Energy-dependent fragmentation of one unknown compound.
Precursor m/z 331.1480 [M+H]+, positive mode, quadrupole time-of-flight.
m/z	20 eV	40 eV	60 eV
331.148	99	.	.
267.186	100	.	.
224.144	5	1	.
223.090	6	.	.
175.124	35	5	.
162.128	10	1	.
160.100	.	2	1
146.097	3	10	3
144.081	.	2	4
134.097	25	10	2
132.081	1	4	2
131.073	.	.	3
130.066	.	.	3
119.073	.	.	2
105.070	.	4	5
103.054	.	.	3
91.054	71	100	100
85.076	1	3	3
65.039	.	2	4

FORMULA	C18H22N2O2S
SMILES	CN1CCN(S(=O)(=O)Cc2ccccc2)C(c2ccccc2)C1
